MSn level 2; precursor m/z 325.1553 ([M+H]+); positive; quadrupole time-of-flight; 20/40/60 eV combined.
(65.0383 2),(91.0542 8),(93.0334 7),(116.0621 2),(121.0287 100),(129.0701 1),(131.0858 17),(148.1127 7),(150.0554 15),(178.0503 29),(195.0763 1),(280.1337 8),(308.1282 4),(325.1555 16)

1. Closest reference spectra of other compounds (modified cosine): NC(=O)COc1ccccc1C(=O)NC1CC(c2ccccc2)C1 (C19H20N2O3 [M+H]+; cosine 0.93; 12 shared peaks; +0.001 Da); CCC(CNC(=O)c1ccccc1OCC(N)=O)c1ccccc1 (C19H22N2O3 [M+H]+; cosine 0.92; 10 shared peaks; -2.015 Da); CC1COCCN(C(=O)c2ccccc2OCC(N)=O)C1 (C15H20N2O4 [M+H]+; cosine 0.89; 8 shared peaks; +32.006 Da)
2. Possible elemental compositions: C11H22ClFN6O2 (+1.1 ppm), C19H20N2O3 (+1.9 ppm), C16H24ClF3O (+3.8 ppm), C14H20F4N2O2 (+6.0 ppm); 42 CHNOPSFCl formulas within 10 ppm
3. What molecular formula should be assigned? C19H20N2O3
4. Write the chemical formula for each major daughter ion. 178.0503 C9H8NO3+, 131.0858 C10H11+, 121.0287 C7H5O2+
5. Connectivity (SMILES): NC(=O)COc1ccccc1C(=O)NC1CCc2ccccc2C1
